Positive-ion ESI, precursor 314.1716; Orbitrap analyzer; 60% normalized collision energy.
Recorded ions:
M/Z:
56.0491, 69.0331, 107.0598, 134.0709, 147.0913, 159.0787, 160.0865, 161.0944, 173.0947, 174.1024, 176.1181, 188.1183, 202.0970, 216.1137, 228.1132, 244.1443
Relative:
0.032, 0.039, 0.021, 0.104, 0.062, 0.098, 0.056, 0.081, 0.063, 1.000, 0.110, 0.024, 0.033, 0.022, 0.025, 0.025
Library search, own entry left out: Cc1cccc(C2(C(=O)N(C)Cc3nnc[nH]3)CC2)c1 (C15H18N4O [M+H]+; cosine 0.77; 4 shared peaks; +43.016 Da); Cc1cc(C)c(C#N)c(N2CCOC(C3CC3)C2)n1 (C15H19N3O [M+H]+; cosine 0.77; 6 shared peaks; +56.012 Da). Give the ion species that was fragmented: [M+H]+. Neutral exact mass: 313.1651. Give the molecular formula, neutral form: C15H19N7O. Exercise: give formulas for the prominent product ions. 176.1181 C10H14N3+, 174.1024 C10H12N3+, 173.0947 C10H11N3+, 161.0944 C9H11N3+, 160.0865 C9H10N3+, 159.0787 C9H9N3+, 147.0913 C9H11N2+, 134.0709 C7H8N3+. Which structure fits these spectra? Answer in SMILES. c12ccc(NC(=O)CCCn3cnnn3)cc1[nH]c(C(C)C)n2.
